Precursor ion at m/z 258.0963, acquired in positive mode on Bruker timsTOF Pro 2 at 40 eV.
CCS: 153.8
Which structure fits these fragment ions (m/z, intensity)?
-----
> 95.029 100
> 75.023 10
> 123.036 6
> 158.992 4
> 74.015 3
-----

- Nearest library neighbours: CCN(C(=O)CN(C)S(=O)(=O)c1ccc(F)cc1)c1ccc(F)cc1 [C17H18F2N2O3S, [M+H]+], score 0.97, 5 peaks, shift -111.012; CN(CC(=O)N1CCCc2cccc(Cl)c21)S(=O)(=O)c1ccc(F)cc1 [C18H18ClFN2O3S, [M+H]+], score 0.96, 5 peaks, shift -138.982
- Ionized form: [M+H-NH3]+
- Neutral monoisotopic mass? 274.1151
- Determine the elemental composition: C12H19FN2O2S
- Best-matching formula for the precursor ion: C12H17FNO2S+
- Deduced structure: CCC(N)(CC)CNS(=O)(=O)c1ccc(F)cc1
